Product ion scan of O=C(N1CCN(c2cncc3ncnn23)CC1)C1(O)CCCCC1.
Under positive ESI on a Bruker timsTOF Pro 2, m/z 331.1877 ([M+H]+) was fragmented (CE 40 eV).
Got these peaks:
79.0543 10 C6H7+
81.0697 52 C6H9+
82.0394 3
98.0604 10 C5H8NO+
99.0807 25 C6H11O+
107.0607 8 C6H7N2+
109.0514 24
109.0647 18 C7H9O+
123.0800 3 C8H11O+
135.0665 5
136.0872 5
162.0780 40 C7H8N5+
176.0942 10 C8H10N5+
186.0775 4 C9H8N5+
188.0925 4 C9H10N5+
189.0885 10 C8H9N6+
203.1050 4 C9H11N6+
205.1199 100 C9H13N6+
231.0999 4 C10H11N6O+
331.1884 5 C16H23N6O2+
